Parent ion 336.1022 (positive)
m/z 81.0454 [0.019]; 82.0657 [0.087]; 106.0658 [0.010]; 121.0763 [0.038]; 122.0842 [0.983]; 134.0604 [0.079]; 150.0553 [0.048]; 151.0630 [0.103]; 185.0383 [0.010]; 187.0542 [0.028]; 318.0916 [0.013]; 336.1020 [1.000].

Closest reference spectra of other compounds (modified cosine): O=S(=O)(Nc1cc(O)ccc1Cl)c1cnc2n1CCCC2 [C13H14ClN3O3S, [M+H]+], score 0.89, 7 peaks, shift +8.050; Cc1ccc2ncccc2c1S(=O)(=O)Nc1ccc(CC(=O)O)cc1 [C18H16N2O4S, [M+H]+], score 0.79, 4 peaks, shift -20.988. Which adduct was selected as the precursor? [M+H]+. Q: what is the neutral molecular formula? C15H17N3O4S. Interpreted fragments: 151.0630 C8H9NO2+, 150.0553 C8H8NO2+, 134.0604 C8H8NO+, 122.0842 C7H10N2+, 121.0763 C7H9N2+. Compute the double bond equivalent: 9. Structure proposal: CN(c1ccc(C(=O)O)cc1)S(=O)(=O)c1cnc2n1CCCC2. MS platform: Bruker timsTOF Pro 2. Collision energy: stepped 20/40/60 eV. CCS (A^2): 175.1.
